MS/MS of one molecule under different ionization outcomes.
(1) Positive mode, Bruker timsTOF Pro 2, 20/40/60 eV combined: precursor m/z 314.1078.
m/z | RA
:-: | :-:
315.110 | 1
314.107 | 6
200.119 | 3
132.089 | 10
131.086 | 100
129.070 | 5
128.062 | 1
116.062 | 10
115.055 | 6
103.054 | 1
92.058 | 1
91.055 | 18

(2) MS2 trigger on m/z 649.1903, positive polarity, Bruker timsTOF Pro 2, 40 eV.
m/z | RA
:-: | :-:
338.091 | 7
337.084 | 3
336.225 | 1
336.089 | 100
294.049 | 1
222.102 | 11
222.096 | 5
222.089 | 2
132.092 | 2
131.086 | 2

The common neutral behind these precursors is 313.1005 from 314.1078 as [M+H]+; 313.1005 from 649.1903 as [2M+Na]+.
Give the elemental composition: C15H15N5OS. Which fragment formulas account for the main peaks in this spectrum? from the [2M+Na]+ precursor, 336.089 C15H15N5NaOS+. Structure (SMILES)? c1(CSc2nnc(Cn3cncn3)o2)ccc2c(c1)CCC2.
